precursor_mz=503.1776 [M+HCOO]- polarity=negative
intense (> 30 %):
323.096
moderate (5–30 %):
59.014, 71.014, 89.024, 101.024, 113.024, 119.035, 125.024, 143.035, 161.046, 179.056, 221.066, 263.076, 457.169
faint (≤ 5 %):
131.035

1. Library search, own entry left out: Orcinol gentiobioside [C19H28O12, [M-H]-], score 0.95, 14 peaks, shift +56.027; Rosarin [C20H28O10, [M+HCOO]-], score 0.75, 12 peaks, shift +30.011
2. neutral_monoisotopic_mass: 458.1788
3. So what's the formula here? C21H30O11
4. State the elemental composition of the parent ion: C22H31O13-
5. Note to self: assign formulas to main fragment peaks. 221.066 C8H13O7-; 179.056 C6H11O6-; 125.024 C6H5O3-; 119.035 C4H7O4-; 101.024 C4H5O3-; 89.024 C3H5O3-; 71.014 C3H3O2-; 59.014 C2H3O2-
6. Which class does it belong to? Organic oxygen compounds > Organooxygen compounds > Carbohydrates and carbohydrate conjugates
7. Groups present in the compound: alcohol, glycoside, benzene ring
8. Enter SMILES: C=CCc1ccc(OC2OC(COC3OC(CO)C(O)C(O)C3O)C(O)C(O)C2O)cc1
9. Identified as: 2-(hydroxymethyl)-6-[[3,4,5-trihydroxy-6-(4-prop-2-enylphenoxy)oxan-2-yl]methoxy]oxane-3,4,5-triol
10. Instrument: Orbitrap ID-X
11. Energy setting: NCE 20%
